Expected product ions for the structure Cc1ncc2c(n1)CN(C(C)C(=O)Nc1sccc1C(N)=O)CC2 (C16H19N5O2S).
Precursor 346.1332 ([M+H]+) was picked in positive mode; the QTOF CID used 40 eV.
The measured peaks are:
118.0656 3
133.0785 4
134.0713 7
135.0911 5
148.0875 30
149.0950 100
176.1188 100
